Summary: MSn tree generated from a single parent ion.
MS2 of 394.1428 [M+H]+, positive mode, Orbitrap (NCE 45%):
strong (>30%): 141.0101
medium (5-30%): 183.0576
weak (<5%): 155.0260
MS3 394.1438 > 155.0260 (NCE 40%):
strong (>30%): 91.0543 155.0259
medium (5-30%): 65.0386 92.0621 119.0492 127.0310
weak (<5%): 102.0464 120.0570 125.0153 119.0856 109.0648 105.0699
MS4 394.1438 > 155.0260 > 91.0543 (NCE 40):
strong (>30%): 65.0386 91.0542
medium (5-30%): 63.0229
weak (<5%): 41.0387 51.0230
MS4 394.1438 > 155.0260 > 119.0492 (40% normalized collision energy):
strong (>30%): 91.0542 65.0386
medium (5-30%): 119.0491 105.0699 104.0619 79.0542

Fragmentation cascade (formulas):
C21H21ClN5O+ -(C13H13N5)-> C8H8ClO+ -(CHClO)-> C7H7+
C21H21ClN5O+ -(C13H13N5)-> C8H8ClO+ -(ClH)-> C8H7O+
- Predicted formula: C21H20ClN5O
- Structure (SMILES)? CC(C)Oc1cc(Cl)ccc1CNc1cc(-c2ccccc2)nc2ncnn12
